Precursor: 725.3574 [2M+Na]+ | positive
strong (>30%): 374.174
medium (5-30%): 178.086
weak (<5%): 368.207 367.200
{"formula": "C19H26FNO4", "smiles": "CC(CCc1ccccc1F)C(=O)N(CCC(=O)O)C1CCOCC1", "instrument": "Bruker timsTOF Pro 2", "collision_energy": "40 eV", "ccs": "265.0"}
